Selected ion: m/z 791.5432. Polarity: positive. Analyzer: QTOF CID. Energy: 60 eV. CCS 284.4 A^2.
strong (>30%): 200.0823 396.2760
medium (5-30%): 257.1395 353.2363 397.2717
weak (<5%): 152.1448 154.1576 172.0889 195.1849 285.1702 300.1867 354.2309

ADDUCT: [2M+H]+
FORMULA: C23H33N5O
SMILES: Cn1cc(Nc2cccc(C(=O)N3CCCN(CC4CCCCC4)CC3)c2)cn1
